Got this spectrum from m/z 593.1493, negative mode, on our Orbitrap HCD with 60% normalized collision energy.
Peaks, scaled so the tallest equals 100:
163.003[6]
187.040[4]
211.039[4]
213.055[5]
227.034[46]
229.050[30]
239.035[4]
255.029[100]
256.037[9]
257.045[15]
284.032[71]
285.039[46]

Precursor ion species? [M-H]-
State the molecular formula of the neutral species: C27H30O15
Fragment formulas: 285.039 C15H9O6-, 284.032 C15H8O6-, 255.029 C14H7O5-
Which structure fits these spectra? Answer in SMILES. Oc1cc(O)cc2oc(-c3ccc(O)cc3)c(OC3OC(COC4OC(C)C(O)C(O)C4O)C(O)C(O)C3O)c(=O)c12
What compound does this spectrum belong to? Nicotiflorin
